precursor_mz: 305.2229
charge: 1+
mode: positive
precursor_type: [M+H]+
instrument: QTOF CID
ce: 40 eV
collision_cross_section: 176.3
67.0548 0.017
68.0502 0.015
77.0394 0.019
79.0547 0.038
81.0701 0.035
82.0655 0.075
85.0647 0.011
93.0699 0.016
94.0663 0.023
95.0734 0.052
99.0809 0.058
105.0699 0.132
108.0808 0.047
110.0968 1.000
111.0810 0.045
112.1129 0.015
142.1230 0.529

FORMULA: C18H28N2O2
SMILES: COC1CCCN(CC(=O)N(C)Cc2ccccc2C)CC1
